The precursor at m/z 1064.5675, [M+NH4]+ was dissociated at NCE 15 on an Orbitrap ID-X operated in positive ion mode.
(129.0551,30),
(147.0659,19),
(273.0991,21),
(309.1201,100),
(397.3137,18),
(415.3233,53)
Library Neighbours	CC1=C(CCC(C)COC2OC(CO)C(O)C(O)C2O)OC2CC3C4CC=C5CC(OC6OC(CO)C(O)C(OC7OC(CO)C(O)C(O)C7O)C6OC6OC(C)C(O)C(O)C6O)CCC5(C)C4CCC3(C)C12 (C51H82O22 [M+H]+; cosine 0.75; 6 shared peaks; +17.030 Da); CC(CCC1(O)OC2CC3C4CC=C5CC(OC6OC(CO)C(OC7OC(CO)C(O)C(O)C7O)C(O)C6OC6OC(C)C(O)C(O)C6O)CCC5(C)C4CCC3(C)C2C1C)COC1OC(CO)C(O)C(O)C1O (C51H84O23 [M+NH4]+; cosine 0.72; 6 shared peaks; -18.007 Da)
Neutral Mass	1046.5298
Formula	C51H82O22
Precursor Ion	C51H86NO22+
Class	Lipids and lipid-like molecules > Steroids and steroid derivatives
Np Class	Terpenoids > Steroids > Spirostane steroids
Groups	alcohol; glycoside; steroid-type tetracycle
Name	Zingiberen newsaponin
Smiles	CC1CCC2(OC1)OC1CC3C4CC=C5CC(OC6OC(CO)C(OC7OC(CO)C(O)C(OC8OC(CO)C(O)C(O)C8O)C7O)C(O)C6OC6OC(C)C(O)C(O)C6O)CCC5(C)C4CCC3(C)C1C2C
